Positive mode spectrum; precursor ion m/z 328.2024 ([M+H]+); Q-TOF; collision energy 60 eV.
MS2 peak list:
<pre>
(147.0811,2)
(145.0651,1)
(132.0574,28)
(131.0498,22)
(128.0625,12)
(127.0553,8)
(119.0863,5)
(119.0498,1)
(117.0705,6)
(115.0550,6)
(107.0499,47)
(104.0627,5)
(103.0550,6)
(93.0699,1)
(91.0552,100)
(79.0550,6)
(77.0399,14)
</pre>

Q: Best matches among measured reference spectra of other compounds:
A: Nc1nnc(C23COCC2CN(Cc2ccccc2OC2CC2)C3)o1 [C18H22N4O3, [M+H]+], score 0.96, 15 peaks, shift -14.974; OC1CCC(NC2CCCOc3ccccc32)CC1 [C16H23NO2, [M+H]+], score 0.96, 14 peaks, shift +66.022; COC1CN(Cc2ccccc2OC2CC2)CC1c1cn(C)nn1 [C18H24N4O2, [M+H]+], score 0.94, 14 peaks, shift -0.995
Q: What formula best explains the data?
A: C19H25N3O2
Q: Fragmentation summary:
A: 132.0574 C7H6N3+; 107.0499 C7H7O+; 91.0552 C7H7+
Q: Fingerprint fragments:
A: 91.0552 = benzyl/tropylium; 77.0399 = phenyl
Q: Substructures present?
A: tertiary amine; benzene ring; piperidine
Q: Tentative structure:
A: Cc1nnc(C2CCCN(Cc3ccccc3OC3CC3)C2C)o1
